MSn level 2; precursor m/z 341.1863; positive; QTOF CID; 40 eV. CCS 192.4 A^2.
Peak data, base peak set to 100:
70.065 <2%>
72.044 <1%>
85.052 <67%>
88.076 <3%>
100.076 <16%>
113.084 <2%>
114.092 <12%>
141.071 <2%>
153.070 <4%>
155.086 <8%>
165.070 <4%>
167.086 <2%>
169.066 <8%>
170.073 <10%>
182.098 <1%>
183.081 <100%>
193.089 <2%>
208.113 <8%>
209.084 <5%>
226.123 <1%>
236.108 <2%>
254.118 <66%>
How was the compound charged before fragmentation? [M+H]+
Elemental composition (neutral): C20H24N2O3
Q: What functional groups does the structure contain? amide; tertiary amine; benzene ring; morpholine
Propose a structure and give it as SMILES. C(CNC(=O)COc1ccc(-c2ccccc2)cc1)N1CCOCC1
